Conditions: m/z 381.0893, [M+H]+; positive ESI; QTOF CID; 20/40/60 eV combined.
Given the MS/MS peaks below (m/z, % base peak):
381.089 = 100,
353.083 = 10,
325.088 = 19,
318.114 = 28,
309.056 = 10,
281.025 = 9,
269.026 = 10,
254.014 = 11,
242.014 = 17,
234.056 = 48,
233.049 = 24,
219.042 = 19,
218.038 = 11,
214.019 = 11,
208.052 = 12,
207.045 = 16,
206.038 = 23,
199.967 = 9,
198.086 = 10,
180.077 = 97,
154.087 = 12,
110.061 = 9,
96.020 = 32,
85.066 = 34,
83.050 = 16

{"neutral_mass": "380.0807", "precursor_ion": "C17H19Cl2N4O2+", "fragments": "199.967 C8H4Cl2NO+; 180.077 C8H10N3O2+; 96.020 C3H2N3O+; 85.066 C5H9O+; 83.050 C5H7O+", "formula": "C17H18Cl2N4O2", "rdbe": "10", "groups": "amide; benzene ring; aryl chloride", "smiles": "O=C(c1cn(C2CCOCC2)nn1)N1CCCc2c(Cl)cc(Cl)cc21"}
